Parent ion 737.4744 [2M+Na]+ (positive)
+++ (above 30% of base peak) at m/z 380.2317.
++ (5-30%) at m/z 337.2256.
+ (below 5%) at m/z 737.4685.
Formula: C21H31N3O2
Fragments: 380.2317 C21H31N3NaO2+, 337.2256 C20H30N2NaO+
Smiles: C(=O)(C1CCCN1C(N)=O)N1CCC(c2ccc(C(C)(C)C)cc2)CC1
Name: (2S)-2-[4-(4-tert-butylphenyl)piperidine-1-carbonyl]pyrrolidine-1-carboxamide
Instrument: Bruker timsTOF Pro 2
Collision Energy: stepped 20/40/60 eV
Ccs: 279.3
